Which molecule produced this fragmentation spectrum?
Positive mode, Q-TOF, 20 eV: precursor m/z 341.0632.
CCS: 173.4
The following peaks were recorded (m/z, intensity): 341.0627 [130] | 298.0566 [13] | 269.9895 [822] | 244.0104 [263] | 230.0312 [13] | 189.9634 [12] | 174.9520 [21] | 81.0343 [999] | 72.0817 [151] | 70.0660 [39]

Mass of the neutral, [M+H]+ basis: 341.0632 - 1.0073 = 340.0559 Da
Formula: C14H16N2O4S2, +2.3 ppm, RDBE 8 (one of 120 candidates at 10 ppm).
Breaking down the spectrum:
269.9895 C10H8NO4S2+, loss of pyrrolidine (C4H9N)
244.0104 C9H10NO3S2+, loss of C5H7NO
81.0343 C5H5O+, loss of C9H12N2O3S2
72.0817 C4H10N+, loss of C10H7NO4S2
70.0660 C4H8N+, loss of C10H9NO4S2; pyrrolinium (proline/pyrrolidine immonium)
Fragment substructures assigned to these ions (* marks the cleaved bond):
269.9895 *S(=O)(=O)c1ccsc1C(=O)NCc1ccoc1
244.0104 *C(=O)c1sccc1S(=O)(=O)N1CCCC1
81.0343 *Cc1ccoc1
72.0817 *N1CCCC1
So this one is N-[(furan-3-yl)methyl]-3-(pyrrolidine-1-sulfonyl)thiophene-2-carboxamide, C14H16N2O4S2, with SMILES O=C(NCc1ccoc1)c1sccc1S(=O)(=O)N1CCCC1.
